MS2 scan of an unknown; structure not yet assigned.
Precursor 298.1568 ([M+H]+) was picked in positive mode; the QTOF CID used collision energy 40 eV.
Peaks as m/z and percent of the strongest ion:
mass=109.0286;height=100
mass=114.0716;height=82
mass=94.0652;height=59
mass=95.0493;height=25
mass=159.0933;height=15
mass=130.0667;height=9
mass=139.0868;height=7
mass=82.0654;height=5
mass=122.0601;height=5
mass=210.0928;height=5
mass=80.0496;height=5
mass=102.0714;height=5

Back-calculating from [M+H]+, 298.1568 - 1.0073 yields a neutral mass of 297.1495 Da.
We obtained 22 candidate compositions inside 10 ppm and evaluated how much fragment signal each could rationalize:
C15H24NO3P +0.5 ppm, 71%
C14H20FN3O3 +2.2 ppm, 100%
C14H23N3O2S -5.3 ppm, 71%
C17H19N3O2 +6.0 ppm, 73%
C12H20ClN7 +8.9 ppm, 73%
m/z 114.0716 -> C6H9FN+ (from C14H20FN3O3); no match within C17H19N3O2.
With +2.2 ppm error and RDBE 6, C14H20FN3O3 fits the fragments better than the alternatives.
How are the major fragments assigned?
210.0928 C11H13FNO2+, loss of C3H8N2O
159.0933 C7H12FN2O+, loss of C7H9NO2
139.0868 C7H11N2O+, loss of C7H10FNO2
130.0667 C6H9FNO+, loss of C8H12N2O2
122.0601 C7H8NO+, loss of C7H13FN2O2
114.0716 C6H9FN+, loss of C8H12N2O3
109.0286 C6H5O2+, loss of C8H16FN3O
94.0652 C6H8N+, loss of C8H13FN2O3
82.0654 C5H8N+, loss of C9H13FN2O3
Observed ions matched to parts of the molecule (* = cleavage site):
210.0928 *C(F)CC(*)CN(C)C(=O)c1ccc(C)o1
159.0933 *CC1CC(F)CN1CC(N)=O
139.0868 *CC1CC(*)CN1CC(N)=O
130.0667 *C(=O)CN1CC(F)CC1*
The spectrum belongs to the C14H20FN3O3 compound Cc1ccc(C(=O)N(C)CC2CC(F)CN2CC(N)=O)o1.
